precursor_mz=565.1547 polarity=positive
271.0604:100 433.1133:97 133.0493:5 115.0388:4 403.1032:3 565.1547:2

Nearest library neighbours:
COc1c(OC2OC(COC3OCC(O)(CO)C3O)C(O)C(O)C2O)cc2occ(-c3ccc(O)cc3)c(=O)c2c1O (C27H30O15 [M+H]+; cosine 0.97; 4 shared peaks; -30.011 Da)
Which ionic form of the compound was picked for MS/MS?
[M+H]+
Candidate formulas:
C26H28O14 (-0.9 ppm), C18H30ClFN4O13 (-1.4 ppm), C24H34Cl2N2O7S (+1.9 ppm), C18H32F4O13S (-4.5 ppm); 389 CHNOPSFCl formulas within 5 ppm
Formula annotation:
C26H28O14
Can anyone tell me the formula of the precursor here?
C26H29O14+
Annotate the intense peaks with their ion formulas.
433.1133 C21H21O10+, 271.0604 C15H11O5+, 133.0493 C5H9O4+
Neutral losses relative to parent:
C5H8O4 (an anhydropentose) to 433.1133
Proposed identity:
Ambocin
Propose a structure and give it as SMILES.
OC1C(OCC2OC(Oc3cc(O)c4c(=O)c(-c5ccc(O)cc5)coc4c3)C(O)C(O)C2O)OCC1(O)CO
Typical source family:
Fabaceae
Instrument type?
Orbitrap ID-X
CE:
NCE 15
